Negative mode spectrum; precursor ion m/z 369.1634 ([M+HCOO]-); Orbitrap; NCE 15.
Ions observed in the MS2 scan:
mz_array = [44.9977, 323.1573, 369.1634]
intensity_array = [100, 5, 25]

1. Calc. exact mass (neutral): 324.1649
2. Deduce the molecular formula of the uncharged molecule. C17H22F2N2O2
3. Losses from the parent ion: CH2O2 (formic acid from the adduct) to 323.1573
4. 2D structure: O=C(NCC1CCOc2ccccc21)NC1CCC(F)(F)CC1
